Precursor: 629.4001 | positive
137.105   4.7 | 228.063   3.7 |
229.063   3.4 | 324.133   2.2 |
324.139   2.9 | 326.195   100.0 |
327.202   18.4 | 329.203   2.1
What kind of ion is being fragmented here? [2M+Na]+. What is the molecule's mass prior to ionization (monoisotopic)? 303.2059. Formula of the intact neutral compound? C16H25N5O. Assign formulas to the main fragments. 326.195 C16H25N5NaO+. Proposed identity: 5-cyclohexyl-N-[(1-ethyl-3,5-dimethyl-1H-pyrazol-4-yl)methyl]-1,3,4-oxadiazol-2-amine. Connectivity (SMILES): CCn1nc(C)c(CNc2nnc(C3CCCCC3)o2)c1C. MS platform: Bruker timsTOF Pro 2. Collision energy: 20/40/60 eV combined. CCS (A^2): 246.5.
